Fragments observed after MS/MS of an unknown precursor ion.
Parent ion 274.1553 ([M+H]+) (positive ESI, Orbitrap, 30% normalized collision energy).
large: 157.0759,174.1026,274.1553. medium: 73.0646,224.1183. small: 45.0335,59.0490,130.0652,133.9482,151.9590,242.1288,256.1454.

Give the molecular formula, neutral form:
C15H19N3O2
Putative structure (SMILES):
COCC(C)C(=O)NCc1ccccc1-n1ccnc1
